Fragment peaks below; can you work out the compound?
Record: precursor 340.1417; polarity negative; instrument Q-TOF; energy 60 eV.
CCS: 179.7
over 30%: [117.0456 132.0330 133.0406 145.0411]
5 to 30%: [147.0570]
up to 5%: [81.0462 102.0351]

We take [M-H]-, so the intact neutral weighs 340.1417 + 1.0073 = 341.1490 Da.
Neutral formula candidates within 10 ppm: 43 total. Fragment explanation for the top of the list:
C17H19N5O3 +0.5 ppm, 100%
C15H16FN9 -6.7 ppm, 100%
C17H19F4N3 -7.4 ppm, 100%
Same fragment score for C17H19N5O3 and C15H16FN9; reported formula C17H19N5O3 (error +0.5 ppm, RDBE 11).
Assigned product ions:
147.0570 C8H7N2O-, loss of C9H11N3O2
145.0411 C8H5N2O-, loss of C9H13N3O2
133.0406 C7H5N2O-, loss of C10H13N3O2
117.0456 C7H5N2-, loss of C10H13N3O3
These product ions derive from Cn1nccc1C1OCCC1NC(=O)Cn1c(=O)[nH]c2ccccc21, molecular formula C17H19N5O3.
